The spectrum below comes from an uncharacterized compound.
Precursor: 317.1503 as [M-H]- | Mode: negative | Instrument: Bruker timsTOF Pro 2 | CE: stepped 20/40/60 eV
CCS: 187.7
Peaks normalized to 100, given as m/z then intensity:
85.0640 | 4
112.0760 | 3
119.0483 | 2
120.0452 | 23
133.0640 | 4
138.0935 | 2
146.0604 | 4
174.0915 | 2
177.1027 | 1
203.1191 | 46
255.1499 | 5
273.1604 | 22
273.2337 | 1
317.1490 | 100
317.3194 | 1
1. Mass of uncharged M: 318.1580
2. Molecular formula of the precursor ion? C17H21N2O4-
3. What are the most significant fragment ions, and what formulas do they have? 273.1604 C16H21N2O2-, 203.1191 C12H15N2O-, 120.0452 C7H6NO-
4. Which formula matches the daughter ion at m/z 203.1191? C12H15N2O-
5. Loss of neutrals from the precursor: CO2 (carbon dioxide) to 273.1604
6. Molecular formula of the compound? C17H22N2O4
7. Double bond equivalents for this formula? 8
8. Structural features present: carboxylic acid; amide; benzene ring
9. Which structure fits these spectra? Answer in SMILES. C1CCN(C(=O)c2cccc(C(=O)O)c2)CCN1C(=O)C(C)C
